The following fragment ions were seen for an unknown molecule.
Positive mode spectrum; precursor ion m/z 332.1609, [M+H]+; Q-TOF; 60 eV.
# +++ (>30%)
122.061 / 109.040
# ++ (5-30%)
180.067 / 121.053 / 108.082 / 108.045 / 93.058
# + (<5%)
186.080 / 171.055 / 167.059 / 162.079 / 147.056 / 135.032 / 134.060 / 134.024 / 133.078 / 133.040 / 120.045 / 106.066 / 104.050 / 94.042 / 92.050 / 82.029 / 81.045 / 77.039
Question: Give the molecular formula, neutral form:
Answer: C17H21N3O4
Question: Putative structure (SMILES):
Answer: Cc1nn(C(C)C)cc1C(=O)N(C)c1ccc(OCC(=O)O)cc1
